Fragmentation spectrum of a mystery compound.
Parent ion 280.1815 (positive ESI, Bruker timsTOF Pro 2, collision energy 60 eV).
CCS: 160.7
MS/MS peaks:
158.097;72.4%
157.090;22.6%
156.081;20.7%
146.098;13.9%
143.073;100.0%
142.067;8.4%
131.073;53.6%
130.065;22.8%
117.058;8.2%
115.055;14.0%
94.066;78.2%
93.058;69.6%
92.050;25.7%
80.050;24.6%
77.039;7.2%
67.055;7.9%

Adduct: [M+H]+
Neutral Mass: 279.1735
Precursor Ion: C18H22N3+
Fragments: 158.097 C11H12N+, 143.073 C10H9N+, 131.073 C9H9N+, 94.066 C6H8N+, 93.058 C6H7N+
Formula: C18H21N3
Rdbe: 10
Groups: tertiary amine, benzene ring, pyridine, indole
Smiles: Cc1ccc2[nH]c(CN(C)Cc3cccnc3)cc2c1C
